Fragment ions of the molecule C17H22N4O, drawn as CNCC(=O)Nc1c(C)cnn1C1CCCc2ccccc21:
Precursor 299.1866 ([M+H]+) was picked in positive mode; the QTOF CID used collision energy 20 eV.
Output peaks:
98.0721:55 131.0858:83 169.1099:100
CCS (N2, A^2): 171.6
